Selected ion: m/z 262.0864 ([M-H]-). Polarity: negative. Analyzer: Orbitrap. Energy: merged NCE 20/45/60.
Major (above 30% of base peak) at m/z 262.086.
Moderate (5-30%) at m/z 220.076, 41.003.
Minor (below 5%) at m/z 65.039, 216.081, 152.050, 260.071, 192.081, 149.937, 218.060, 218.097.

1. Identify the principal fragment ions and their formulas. 216.081 C16H10N-, 152.050 C11H6N-, 65.039 C5H5-
2. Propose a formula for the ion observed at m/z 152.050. C11H6N-
3. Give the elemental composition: C17H13NO2
4. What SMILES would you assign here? c1cnc2ccccc2c1C=Cc1cc(O)cc(O)c1
5. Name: RV01
